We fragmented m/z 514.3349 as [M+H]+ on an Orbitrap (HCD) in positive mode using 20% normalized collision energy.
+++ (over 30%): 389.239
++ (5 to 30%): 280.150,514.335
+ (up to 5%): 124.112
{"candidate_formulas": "C29H41F2N5O (-0.6 ppm), C23H51N3O5S2 (+1.2 ppm), C22H47N3O10 (+2.9 ppm), C28H49Cl2N3O (+4.6 ppm); 47 CHNOPSFCl formulas within 5 ppm", "formula": "C29H41F2N5O", "precursor_ion": "C29H42F2N5O+", "fragments": "389.239 C23H31F2N2O+; 280.150 C16H20F2NO+; 124.112 C8H14N+", "groups": "amide; tertiary amine; benzene ring; piperidine; pyrrolidine", "name": "Maraviroc", "smiles": "C12CCC(CC(n3c(C)nnc3C(C)C)C1)N2CCC(NC(=O)C1CCC(F)(F)CC1)c1ccccc1"}
